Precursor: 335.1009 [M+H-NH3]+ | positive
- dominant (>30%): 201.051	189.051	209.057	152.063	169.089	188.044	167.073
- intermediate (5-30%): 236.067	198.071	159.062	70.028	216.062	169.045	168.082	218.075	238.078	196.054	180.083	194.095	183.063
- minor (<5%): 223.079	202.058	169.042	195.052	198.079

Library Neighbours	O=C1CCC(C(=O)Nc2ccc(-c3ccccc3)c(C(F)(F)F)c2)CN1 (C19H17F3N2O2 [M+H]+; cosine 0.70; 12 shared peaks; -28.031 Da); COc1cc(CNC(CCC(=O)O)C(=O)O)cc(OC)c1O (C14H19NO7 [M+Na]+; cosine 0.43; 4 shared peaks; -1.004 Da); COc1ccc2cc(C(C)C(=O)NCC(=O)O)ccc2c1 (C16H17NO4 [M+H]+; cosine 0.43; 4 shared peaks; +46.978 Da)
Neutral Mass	351.1195
Candidate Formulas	C17H16F3N3O2 (+2.0 ppm), C12H17ClF3N7 (+4.5 ppm), C19H23ClFNS (-6.3 ppm), C14H17N5O6 (+6.5 ppm), C23H14FN3 (+8.5 ppm); 77 CHNOPSFCl formulas within 10 ppm
Formula	C17H16F3N3O2
Fragments	236.067 C13H9F3N+, 201.051 C13H7F2+, 198.071 C13H9FN+, 169.089 C12H11N+, 167.073 C12H9N+
Smiles	c1cccc(-c2ccc(NC(=O)CCNC(N)=O)cc2C(F)(F)F)c1
Name	3-(carbamoylamino)-N-[2-(trifluoromethyl)-[1,1'-biphenyl]-4-yl]propanamide
Instrument	Bruker timsTOF Pro 2
Collision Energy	60 eV
Ccs	180.6
